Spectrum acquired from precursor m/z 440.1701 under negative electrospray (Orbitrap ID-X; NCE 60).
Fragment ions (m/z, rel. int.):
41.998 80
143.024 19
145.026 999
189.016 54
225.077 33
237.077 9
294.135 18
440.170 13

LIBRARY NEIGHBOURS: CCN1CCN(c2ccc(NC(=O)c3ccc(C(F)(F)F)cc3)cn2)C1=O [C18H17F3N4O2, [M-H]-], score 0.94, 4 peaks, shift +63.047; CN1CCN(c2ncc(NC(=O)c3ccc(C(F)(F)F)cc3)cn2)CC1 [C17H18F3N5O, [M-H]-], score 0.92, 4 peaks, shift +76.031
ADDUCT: [M-H]-
NEUTRAL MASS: 441.1776
FORMULA: C23H22F3N5O
FRAGMENTS: 225.077 C12H9N4O-, 41.998 CNO-
SMILES: c1(C(F)(F)F)ccc(C(=O)Nc2cccc(-c3ccc(N4CCN(C)CC4)nn3)c2)cc1
